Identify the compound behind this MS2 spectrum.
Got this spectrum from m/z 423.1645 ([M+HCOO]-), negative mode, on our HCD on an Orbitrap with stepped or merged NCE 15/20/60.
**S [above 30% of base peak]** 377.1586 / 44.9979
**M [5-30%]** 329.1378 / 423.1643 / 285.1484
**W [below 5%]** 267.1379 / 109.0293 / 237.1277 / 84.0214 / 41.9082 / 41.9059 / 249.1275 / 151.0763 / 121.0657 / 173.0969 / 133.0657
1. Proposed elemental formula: C20H26O7
2. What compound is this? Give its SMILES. CC1CC2OCC3(O)CCC(O)C(C14CC(c1ccoc1)OC4=O)C23CO
